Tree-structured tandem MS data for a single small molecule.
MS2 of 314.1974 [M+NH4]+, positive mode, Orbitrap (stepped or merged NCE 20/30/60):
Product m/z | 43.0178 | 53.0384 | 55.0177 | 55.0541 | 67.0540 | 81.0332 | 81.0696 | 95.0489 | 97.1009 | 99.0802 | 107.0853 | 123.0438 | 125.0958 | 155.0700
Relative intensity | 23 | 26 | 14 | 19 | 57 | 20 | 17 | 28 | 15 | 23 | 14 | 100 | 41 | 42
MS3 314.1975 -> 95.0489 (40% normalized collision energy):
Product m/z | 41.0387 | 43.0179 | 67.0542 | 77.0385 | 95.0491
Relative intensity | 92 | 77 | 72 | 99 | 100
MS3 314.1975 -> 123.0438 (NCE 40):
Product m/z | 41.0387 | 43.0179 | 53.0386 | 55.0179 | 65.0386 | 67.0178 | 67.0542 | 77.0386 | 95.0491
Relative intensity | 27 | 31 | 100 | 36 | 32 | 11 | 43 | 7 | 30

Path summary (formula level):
C16H28NO5+ -(C10H21NO4)-> C6H7O+
C16H28NO5+ -(C9H21NO3)-> C7H7O2+
What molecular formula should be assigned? C16H24O5. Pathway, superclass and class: Terpenoids > Meroterpenoids > Miscellaneous meroterpenoids. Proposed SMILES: COC1C(=O)CCC2(CO2)C1(O)C1(C)OC1CC=C(C)C. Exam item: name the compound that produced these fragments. Ovalicin. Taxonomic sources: Pseudallescheria boydii.
